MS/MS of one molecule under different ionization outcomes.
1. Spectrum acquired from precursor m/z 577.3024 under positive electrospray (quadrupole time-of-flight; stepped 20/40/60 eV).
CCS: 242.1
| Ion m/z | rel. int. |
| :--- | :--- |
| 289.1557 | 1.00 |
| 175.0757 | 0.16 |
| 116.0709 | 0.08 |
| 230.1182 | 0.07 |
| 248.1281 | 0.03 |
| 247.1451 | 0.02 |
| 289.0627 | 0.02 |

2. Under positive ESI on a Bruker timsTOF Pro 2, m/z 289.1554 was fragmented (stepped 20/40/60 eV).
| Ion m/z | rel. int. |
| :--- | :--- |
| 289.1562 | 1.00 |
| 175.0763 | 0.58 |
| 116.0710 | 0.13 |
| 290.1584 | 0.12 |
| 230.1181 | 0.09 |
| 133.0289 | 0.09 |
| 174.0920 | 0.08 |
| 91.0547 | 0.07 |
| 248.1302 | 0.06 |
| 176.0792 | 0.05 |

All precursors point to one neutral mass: 288.1476 from 577.3024 as [2M+H]+; 288.1481 from 289.1554 as [M+H]+.
Formula	C16H20N2O3
Fragments	from the [M+H]+ precursor, 230.1181 C14H16NO2+, 175.0763 C11H11O2+, 174.0920 C11H12NO+, 133.0289 C8H5O2+, 91.0547 C7H7+
Smiles	CC1(C)Cc2cc(C(=O)NC3CN(C(C)=O)C3)ccc2O1
